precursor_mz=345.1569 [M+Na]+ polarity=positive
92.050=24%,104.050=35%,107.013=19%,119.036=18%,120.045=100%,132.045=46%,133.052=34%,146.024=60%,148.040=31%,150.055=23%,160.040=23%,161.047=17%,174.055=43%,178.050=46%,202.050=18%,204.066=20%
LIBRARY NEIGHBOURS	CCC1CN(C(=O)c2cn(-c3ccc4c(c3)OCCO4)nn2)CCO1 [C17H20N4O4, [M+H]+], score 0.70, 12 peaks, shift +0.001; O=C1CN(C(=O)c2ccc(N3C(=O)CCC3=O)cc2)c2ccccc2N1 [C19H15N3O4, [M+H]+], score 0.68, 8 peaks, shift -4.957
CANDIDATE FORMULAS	C12H26N4O4S (+0.6 ppm), C20H22N2O2 (-1.4 ppm), C12H24ClFN6O (-2.3 ppm), C13H22N8S (-3.5 ppm), C14H28Cl2N4 (-4.4 ppm); 27 CHNOPSFCl formulas within 10 ppm
FORMULA	C20H22N2O2
SMILES	Cc1cc2cc(CNC3CCOC3c3cccnc3)oc2cc1C
INSTRUMENT	Bruker timsTOF Pro 2
COLLISION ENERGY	60 eV
CCS	268.4
